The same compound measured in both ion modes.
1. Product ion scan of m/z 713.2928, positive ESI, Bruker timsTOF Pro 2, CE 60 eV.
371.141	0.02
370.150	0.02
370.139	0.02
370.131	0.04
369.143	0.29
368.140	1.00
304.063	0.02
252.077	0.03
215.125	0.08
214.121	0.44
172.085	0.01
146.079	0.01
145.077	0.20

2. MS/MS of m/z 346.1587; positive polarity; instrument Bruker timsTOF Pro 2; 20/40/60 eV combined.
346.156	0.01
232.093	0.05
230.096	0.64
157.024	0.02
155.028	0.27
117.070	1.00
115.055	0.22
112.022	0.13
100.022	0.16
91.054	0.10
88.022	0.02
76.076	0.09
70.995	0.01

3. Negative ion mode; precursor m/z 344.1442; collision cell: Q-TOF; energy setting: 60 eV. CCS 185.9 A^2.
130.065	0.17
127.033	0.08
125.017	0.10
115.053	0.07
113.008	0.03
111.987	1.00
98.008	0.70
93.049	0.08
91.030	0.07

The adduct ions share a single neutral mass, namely 345.1518 from 713.2928 as [2M+Na]+, 345.1514 from 346.1587 as [M+H]+, 345.1515 from 344.1442 as [M-H]-.
1. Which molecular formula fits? C18H23N3O2S
2. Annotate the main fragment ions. from the [M-H]- precursor, 130.065 C9H8N-, 127.033 C5H7N2S-, 125.017 C5H5N2S-, 98.008 C4H4NS-, 91.030 C5H3N2-
3. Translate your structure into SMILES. Cc1ncc(CNC(=O)N(CCCO)C2CCc3ccccc32)s1
4. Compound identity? 1-(2,3-dihydro-1H-inden-1-yl)-1-(3-hydroxypropyl)-3-[(2-methyl-1,3-thiazol-5-yl)methyl]urea
